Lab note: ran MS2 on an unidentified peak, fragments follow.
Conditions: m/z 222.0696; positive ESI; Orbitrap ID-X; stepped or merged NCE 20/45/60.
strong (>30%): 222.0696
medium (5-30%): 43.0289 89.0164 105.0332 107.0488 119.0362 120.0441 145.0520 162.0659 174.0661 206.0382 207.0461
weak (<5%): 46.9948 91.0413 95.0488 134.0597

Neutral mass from [M+H]+: 222.0696 - 1.0073 = 221.0623 Da.
My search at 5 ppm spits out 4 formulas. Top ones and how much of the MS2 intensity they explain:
C10H11N3OS +0.2 ppm, 100%
C9H13ClFNO2 +2.0 ppm, 21%
C8H13FNO3P +2.8 ppm, 30%
C7H12FN3O2S -5.0 ppm, 55%
Under C10H11N3OS, m/z 162.0659 reads as C8H8N3O+; under C7H12FN3O2S it has no valid formula.
Record: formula C10H11N3OS; mass accuracy +0.2 ppm; RDBE 7; chosen by fragment support.
Explaining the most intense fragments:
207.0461 C9H9N3OS+, loss of a methyl radical (CH3)
206.0382 C9H8N3OS+, loss of CH4
174.0661 C9H8N3O+, loss of methanethiol (CH4S)
162.0659 C8H8N3O+, loss of C2H4S
107.0488 C7H7O+, loss of C3H5N3S
105.0332 C7H5O+, loss of C3H7N3S
95.0488 C6H7O+, loss of C4H5N3S
46.9948 CH3S+, loss of C9H9N3O
Cleaved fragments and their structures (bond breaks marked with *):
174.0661 *c1n[nH]c(-c2ccccc2OC)n1
162.0659 *Oc1ccccc1-c1nc(*)n[nH]1
107.0488 *c1ccccc1OC
105.0332 *c1ccccc1OC
Structure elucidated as COc1ccccc1-c1nc(SC)n[nH]1; its formula is C10H11N3OS.
